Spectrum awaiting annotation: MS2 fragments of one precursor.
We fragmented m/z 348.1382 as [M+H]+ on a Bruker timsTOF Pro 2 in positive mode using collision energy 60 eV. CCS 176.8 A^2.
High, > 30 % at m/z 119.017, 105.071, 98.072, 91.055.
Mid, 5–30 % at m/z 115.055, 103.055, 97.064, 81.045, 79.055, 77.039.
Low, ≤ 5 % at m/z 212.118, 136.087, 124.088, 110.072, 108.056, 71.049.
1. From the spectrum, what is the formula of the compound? C17H21N3O3S
2. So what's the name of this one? N-[1-(1,1-dioxo-1lambda6-thiolan-3-yl)-3-methyl-1H-pyrazol-5-yl]-3-phenylpropanamide
3. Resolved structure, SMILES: Cc1cc(NC(=O)CCc2ccccc2)n(C2CCS(=O)(=O)C2)n1
